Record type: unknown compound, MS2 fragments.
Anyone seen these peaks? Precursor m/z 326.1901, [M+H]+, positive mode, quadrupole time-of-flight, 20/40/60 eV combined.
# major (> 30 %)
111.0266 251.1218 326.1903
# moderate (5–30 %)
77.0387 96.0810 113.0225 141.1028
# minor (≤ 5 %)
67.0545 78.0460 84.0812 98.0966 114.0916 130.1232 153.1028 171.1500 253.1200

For [M+H]+ the neutral molecule weighs 326.1901 - 1.0073 = 325.1828.
10 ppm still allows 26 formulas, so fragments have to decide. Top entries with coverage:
C16H27N3O2S +1.3 ppm, 97%
C9H24FN9OS +6.1 ppm, 93%
C14H26F3N3S +8.8 ppm, 64%
C12H23N9S +9.6 ppm, 83%
C16H27N3O2S explains the most fragment signal, so it is taken as the formula (+1.3 ppm, 5 rings plus double bonds).
Explaining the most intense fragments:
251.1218 C13H19N2OS+, loss of C3H9NO
141.1028 C7H13N2O+, loss of C9H15NOS
111.0266 C6H7S+, loss of C10H21N3O2
96.0810 C6H10N+, loss of C10H18N2O2S
78.0460 C6H6+, loss of C10H22N3O2S
77.0387 C6H5+, loss of C10H23N3O2S
Solution: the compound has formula C16H27N3O2S and SMILES Cc1ccc(CNC(=O)CN2CCC(N(C)CCO)C2C)s1.
Stereo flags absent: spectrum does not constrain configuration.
